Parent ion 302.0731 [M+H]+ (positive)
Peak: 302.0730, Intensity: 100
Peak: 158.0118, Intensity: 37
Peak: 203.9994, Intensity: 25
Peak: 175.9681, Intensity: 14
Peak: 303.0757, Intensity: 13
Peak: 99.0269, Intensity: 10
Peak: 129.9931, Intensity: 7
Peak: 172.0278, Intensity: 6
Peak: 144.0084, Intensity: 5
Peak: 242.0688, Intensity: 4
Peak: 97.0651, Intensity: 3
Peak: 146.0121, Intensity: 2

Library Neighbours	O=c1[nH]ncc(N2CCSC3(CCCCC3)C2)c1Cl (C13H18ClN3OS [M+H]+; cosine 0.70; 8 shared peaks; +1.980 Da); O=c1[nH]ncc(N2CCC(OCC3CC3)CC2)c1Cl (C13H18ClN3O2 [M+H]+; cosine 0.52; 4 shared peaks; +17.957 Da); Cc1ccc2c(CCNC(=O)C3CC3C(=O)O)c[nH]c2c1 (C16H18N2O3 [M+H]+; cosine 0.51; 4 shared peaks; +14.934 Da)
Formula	C12H16ClN3O2S
Groups	thioether, aryl chloride
Smiles	C1CC2(CCO1)CN(c1cn[nH]c(=O)c1Cl)CCS2
Instrument	Bruker timsTOF Pro 2
Collision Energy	stepped 20/40/60 eV
Ccs	255.2
